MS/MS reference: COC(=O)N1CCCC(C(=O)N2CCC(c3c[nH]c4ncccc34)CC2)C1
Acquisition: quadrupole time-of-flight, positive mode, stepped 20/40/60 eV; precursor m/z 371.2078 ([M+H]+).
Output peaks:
ion 131.061: 0.25 C8H7N2+
ion 142.087: 0.14 C7H12NO2+
ion 144.069: 0.11 C9H8N2+
ion 157.076: 0.10 C10H9N2+
ion 171.092: 0.10 C11H11N2+
ion 183.092: 0.15 C12H11N2+
ion 185.108: 0.11 C12H13N2+
ion 200.082: 0.61 C11H10N3O+
ion 202.134: 0.08 C12H16N3+
ion 228.114: 0.46 C13H14N3O+
ion 339.182: 1.00 C19H23N4O2+
ion 371.209: 0.58 C20H27N4O3+
